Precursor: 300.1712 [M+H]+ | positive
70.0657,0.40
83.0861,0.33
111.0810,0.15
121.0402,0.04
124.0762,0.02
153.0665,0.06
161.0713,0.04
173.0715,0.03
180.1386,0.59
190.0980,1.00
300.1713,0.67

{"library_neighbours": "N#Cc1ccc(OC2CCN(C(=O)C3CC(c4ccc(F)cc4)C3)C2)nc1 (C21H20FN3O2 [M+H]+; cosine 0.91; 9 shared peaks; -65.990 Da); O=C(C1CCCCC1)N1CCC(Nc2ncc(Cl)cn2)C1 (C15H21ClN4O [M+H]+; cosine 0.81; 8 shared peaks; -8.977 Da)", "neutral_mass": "299.1634", "candidate_formulas": "C17H21N3O2 (+1.8 ppm), C16H26ClNO2 (-4.3 ppm), C13H27ClFNO3 (-8.1 ppm); 23 CHNOPSFCl formulas within 10 ppm", "formula": "C17H21N3O2", "fragments": "190.0980 C10H12N3O+, 180.1386 C11H18NO+, 70.0657 C4H8N+", "diagnostic_ions": "70.0657 = pyrrolinium (proline/pyrrolidine immonium)", "groups": "amide, nitrile, pyridine, pyrrolidine", "name": "6-{[1-(3,3-dimethylcyclobutanecarbonyl)pyrrolidin-3-yl]oxy}pyridine-3-carbonitrile", "smiles": "CC1(C)CC(C(=O)N2CCC(Oc3ccc(C#N)cn3)C2)C1", "instrument": "Bruker timsTOF Pro 2", "collision_energy": "20 eV", "ccs": "181.3"}
